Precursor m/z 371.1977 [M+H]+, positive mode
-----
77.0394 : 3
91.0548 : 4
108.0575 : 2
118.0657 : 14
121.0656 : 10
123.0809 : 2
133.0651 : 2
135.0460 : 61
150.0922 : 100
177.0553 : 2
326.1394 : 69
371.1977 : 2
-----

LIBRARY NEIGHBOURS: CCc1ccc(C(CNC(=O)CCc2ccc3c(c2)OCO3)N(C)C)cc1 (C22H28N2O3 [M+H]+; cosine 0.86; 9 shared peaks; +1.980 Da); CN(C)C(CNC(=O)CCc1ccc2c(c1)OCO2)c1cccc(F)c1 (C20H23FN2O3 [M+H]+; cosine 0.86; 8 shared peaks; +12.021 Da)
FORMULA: C21H26N2O4
SMILES: COc1ccc(C(CNC(=O)CCc2ccc3c(c2)OCO3)N(C)C)cc1
NAME: 3-(1,3-dioxaindan-5-yl)-N-[2-(dimethylamino)-2-(4-methoxyphenyl)ethyl]propanamide
INSTRUMENT: Bruker timsTOF Pro 2
COLLISION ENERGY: stepped 20/40/60 eV
